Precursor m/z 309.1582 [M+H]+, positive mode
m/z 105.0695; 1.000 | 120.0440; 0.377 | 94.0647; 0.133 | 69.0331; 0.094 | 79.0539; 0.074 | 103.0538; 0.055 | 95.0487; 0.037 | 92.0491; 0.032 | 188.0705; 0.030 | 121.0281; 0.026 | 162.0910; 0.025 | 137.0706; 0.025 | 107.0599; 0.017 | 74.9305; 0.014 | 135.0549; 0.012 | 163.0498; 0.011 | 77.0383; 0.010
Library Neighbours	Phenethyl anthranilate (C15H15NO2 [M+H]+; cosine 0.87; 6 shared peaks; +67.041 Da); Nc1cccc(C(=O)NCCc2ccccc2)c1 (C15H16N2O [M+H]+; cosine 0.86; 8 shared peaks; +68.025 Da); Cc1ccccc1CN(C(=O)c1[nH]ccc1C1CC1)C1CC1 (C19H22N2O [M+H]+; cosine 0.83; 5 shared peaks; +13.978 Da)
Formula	C19H20N2O2
Groups	amide, benzene ring
Smiles	CC(NC(=O)c1ccc(NC(=O)C2CC2)cc1)c1ccccc1
Instrument	Orbitrap ID-X
Collision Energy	NCE 60
